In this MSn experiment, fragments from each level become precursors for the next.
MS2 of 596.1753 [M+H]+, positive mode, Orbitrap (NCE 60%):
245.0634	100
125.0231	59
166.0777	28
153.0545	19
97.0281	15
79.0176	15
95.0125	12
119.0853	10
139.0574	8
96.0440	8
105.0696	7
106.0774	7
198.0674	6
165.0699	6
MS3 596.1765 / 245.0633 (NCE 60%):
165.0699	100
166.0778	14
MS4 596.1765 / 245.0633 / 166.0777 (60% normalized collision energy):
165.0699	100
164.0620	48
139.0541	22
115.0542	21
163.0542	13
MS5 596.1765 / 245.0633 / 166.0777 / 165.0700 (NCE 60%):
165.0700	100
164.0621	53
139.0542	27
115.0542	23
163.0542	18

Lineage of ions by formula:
C31H34NO7S2+, minus C17H21NO5S gives C14H13O2S+, minus CH3O2S gives C13H10+, minus H gives C13H9+
{"formula": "C31H33NO7S2", "class": "Benzene and substituted derivatives / Biphenyls and derivatives", "smiles": "CCOC(=O)c1ccc(CN(Cc2ccc(-c3cccc(S(C)(=O)=O)c3)cc2)S(=O)(=O)c2c(C)cc(C)cc2C)o1"}
